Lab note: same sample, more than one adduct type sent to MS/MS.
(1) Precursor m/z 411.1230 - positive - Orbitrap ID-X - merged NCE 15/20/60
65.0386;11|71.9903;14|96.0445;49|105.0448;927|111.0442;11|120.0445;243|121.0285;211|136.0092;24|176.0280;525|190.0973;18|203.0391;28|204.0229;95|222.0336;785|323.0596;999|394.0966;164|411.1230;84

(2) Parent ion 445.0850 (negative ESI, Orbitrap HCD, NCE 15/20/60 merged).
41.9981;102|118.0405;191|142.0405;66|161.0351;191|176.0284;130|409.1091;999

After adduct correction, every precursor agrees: 410.1157 from 411.1230 as [M+H]+; 410.1156 from 445.0850 as [M+Cl]-.
formula: C19H18N6O3S
fragments: from the [M+Cl]- precursor, 409.1091 C19H17N6O3S-; 176.0284 C8H6N3S-; 41.9981 CNO-
smiles: c1ccnc(Nc2nc(C(=O)Nc3ccc(C(=O)NCCC(N)=O)cc3)cs2)c1
